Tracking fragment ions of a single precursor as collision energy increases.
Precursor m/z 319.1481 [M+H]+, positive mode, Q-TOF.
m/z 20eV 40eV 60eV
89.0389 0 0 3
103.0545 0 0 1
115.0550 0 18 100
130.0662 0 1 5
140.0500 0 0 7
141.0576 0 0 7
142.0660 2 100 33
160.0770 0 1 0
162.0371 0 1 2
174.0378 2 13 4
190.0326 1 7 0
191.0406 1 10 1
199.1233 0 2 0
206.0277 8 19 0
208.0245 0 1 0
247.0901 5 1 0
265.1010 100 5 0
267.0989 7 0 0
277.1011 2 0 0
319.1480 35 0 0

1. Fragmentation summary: 265.1010 C13H17N2O2S+, 206.0277 C10H8NO2S+, 142.0660 C10H8N+
2. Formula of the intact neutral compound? C17H22N2O2S
3. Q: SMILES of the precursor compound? CCCN(CC1CC1)S(=O)(=O)c1cccc2cc(C)cnc12
